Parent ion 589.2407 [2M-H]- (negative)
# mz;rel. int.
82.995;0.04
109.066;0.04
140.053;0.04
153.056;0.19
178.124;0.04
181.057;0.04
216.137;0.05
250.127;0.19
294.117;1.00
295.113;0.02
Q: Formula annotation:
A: C15H21NO3S
Q: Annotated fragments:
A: 294.117 C15H20NO3S-; 250.127 C14H20NOS-; 178.124 C11H16NO-; 153.056 C8H9O3-; 140.053 C7H10NS-
Q: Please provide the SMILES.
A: CC(c1cccs1)N(C)C(=O)C1CCCC(C(=O)O)C1
Q: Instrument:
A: Bruker timsTOF Pro 2
Q: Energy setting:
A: 60 eV
Q: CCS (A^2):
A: 252.8
